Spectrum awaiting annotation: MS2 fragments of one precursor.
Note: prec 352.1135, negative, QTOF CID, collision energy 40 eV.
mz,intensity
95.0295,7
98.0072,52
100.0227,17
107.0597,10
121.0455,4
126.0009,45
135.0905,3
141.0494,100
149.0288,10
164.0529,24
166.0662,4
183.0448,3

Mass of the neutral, [M+HCOO]- basis: 352.1135 - 44.9982 = 307.1153 Da
36 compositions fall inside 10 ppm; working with C15H18FN3OS (-0.5 ppm; RDBE 8).
Working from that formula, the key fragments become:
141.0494 C6H9N2S-, loss of C10H10FNO3
121.0455 C8H6F-, loss of C8H13N3O3S
100.0227 C4H6NS-, loss of C12H13FN2O3
98.0072 C4H4NS-, loss of C12H15FN2O3
95.0295 C6H4F-, loss of C10H15N3O3S
Cleavage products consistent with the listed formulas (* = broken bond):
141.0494 *NC(C)c1cnc(C)s1
121.0455 *C(C)c1ccc(F)cc1
100.0227 *c1cnc(C)s1
98.0072 *c1cnc(C)s1
We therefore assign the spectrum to Cc1ncc(C(C)NC(=O)NC(C)c2ccc(F)cc2)s1, a compound of formula C15H18FN3OS.
